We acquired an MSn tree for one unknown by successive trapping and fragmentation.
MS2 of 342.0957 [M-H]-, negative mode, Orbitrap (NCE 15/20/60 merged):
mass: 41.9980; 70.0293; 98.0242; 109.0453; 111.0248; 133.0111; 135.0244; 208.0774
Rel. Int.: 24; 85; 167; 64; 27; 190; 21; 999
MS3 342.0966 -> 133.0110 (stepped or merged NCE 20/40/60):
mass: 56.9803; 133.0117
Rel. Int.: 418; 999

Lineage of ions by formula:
C19H17FNO2S- -(C11H12FNO2)-> C8H5S-
{"formula": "C19H18FNO2S", "smiles": "CC(O)(CNC(=O)Cc1ccc(F)cc1)c1cc2ccccc2s1"}
